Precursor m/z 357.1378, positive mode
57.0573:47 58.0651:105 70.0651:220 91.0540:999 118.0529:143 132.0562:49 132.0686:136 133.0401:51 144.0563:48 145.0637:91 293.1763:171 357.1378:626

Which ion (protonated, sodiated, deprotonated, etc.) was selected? [M+H]+
Formulas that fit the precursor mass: C18H20N4O2S (-0.5 ppm), C19H26Cl2O2 (-1.3 ppm), C10H24N6O4S2 (+1.3 ppm), C13H23F3N4S2 (-3.1 ppm), C11H23ClFN6O2P (+3.5 ppm); 39 CHNOPSFCl formulas within 5 ppm
Based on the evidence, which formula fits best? C18H20N4O2S
Report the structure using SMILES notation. CN(C1CCN(c2ccc(C#N)nc2)C1)S(=O)(=O)Cc1ccccc1
MS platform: Orbitrap ID-X
CE: stepped or merged NCE 20/30/60
